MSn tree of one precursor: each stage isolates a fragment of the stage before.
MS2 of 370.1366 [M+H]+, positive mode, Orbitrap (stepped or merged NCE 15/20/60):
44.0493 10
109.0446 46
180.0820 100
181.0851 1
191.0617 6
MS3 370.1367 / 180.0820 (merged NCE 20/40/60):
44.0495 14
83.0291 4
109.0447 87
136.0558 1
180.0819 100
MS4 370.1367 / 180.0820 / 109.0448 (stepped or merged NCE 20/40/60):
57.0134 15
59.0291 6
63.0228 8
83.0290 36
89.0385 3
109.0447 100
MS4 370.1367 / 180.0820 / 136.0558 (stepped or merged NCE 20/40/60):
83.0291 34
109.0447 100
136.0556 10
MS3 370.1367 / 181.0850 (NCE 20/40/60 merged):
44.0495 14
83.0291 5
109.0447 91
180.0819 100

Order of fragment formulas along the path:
C20H18F2N3O2+, minus C10H7FN2O gives C10H11FNO+, minus C3H5NO gives C7H6F+
C20H18F2N3O2+, minus C10H7FN2O gives C10H11FNO+, minus C2H4O gives C8H7FN+
C20H18F2N3O2+, minus C12H7F2 gives C8H11N3O2+
1. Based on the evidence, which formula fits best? C20H17F2N3O2
2. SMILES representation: O=C(Cc1ccc(F)cc1)NCCOc1ccc(-c2ccc(F)cc2)nn1
